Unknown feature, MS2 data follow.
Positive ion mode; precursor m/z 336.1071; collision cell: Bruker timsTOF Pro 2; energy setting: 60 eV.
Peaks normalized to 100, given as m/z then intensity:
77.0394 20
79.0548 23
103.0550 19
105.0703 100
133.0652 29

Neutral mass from [M+H]+: 336.1071 - 1.0073 = 335.0998 Da.
Of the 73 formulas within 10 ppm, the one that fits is C17H18FNO3S (+2.0 ppm, RDBE 9).
Annotated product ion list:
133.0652 C9H9O+, loss of C8H10FNO2S
105.0703 C8H9+, loss of C9H10FNO3S
Putative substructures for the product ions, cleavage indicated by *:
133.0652 *C(=O)c1cccc(C)c1C
105.0703 *c1cccc(C)c1C
Final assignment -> N-[3-fluoro-4-(methanesulfonylmethyl)phenyl]-2,3-dimethylbenzamide, C17H18FNO3S, Cc1cccc(C(=O)Nc2ccc(CS(C)(=O)=O)c(F)c2)c1C
